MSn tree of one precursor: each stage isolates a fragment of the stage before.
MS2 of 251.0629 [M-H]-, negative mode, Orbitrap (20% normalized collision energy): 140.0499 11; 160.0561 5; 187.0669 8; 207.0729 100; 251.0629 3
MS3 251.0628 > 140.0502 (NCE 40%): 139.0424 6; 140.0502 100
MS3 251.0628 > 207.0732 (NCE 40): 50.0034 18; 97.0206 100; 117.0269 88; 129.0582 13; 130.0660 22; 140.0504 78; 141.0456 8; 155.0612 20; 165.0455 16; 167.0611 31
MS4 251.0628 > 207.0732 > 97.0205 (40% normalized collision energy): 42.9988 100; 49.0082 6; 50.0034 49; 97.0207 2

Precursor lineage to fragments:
C12H9F2N2O2- -(C2H3F2NO2)-> C10H6N-
C12H9F2N2O2- -(CO2)-> C11H9F2N2- -(C7H7F)-> C4H2FN2-
{"formula": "C12H10F2N2O2", "smiles": "Cc1ccccc1-n1ncc(C(=O)O)c1C(F)F"}
